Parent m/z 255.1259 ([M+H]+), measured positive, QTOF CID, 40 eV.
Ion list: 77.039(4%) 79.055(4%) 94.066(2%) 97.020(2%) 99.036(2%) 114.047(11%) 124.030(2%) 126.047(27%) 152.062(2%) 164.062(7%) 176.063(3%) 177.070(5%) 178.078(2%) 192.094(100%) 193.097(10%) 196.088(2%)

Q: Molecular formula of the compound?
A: C11H15FN4O2
Q: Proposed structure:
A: NC(=O)CC1(O)CCCN(c2ncc(F)cn2)C1
